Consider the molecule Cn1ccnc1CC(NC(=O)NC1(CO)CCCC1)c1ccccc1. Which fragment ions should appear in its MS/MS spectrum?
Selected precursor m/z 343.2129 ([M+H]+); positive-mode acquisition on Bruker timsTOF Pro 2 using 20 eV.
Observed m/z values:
m/z | int % | Ion
:-: | :-: | :-:
185.108 | 10 | C12H13N2+
202.134 | 19 | C12H16N3+
228.114 | 100 | C13H14N3O+
343.214 | 4 | C19H27N4O2+
